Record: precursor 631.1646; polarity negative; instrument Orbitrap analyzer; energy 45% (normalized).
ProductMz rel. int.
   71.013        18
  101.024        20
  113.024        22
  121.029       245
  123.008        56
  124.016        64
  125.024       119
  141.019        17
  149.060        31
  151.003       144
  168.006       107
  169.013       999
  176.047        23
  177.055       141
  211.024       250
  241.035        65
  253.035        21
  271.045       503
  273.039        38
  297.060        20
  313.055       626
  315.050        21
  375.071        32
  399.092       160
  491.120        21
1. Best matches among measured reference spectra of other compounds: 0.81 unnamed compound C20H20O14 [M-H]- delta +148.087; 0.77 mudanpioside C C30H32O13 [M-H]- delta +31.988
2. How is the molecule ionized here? [M-H]-
3. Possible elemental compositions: C38H27ClF6 (+2.1 ppm), C21H35Cl2F5N6O4S (-3.0 ppm), C30H32O15 (-3.5 ppm); 530 CHNOPSFCl formulas within 5 ppm
4. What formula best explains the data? C30H32O15
5. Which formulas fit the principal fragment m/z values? 399.092 C17H19O11-, 313.055 C13H13O9-, 271.045 C11H11O8-, 211.024 C9H7O6-, 177.055 C10H9O3-, 169.013 C7H5O5-, 151.003 C7H3O4-, 121.029 C7H5O2-
6. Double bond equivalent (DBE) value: 15
7. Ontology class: Lipids and lipid-like molecules > Prenol lipids
8. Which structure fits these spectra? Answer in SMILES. CC12CC3(O)OC(O1)C1(COC(=O)c4ccccc4)C3CC21OC1OC(COC(=O)c2cc(O)c(O)c(O)c2)C(O)C(O)C1O
9. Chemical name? galloylpaeoniflorin
10. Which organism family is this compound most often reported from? Paeoniaceae
